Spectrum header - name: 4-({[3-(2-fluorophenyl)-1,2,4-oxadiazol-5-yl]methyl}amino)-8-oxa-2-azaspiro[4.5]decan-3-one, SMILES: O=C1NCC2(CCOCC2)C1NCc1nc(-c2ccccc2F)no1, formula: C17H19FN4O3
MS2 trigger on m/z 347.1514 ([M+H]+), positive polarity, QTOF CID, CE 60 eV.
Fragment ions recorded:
Mid, 5–30 %: 82.065 [C5H8N+] 137.051 [C7H6FN2+] 93.058 79.055 98.097 [C6H12N+]
High, > 30 %: 126.092 [C7H12NO+] 108.081 [C7H10N+] 111.068
Ion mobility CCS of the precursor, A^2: 178.1
